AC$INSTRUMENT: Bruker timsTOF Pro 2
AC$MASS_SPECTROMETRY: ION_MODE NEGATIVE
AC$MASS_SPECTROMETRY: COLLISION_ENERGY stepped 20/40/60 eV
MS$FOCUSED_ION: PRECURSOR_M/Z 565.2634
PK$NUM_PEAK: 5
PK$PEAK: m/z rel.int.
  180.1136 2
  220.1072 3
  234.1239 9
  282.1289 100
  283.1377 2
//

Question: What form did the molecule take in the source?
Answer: [2M-H]-
Question: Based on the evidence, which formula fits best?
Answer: C13H21N3O2S
Question: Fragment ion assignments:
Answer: 234.1239 C12H16N3O2-
Question: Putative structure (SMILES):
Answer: CC(C)Cc1cc(C(=O)NCC2(O)CCSC2)[nH]n1
Question: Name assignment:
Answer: N-[(3-hydroxythiolan-3-yl)methyl]-3-(2-methylpropyl)-1H-pyrazole-5-carboxamide
